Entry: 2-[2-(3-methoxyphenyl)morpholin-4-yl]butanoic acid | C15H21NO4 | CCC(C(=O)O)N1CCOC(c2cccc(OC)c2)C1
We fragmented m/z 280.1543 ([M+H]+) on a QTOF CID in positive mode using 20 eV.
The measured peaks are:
(84.0813,3)(C5H10N+)  (102.0918,7)(C5H12NO+)  (130.0866,20)(C6H12NO2+)  (158.0815,9)(C7H12NO3+)  (162.0918,11)(C10H12NO+)  (193.1101,67)(C11H15NO2+)  (234.1491,8)(C14H20NO2+)  (280.1548,100)(C15H22NO4+).
Ion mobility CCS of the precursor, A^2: 170.1
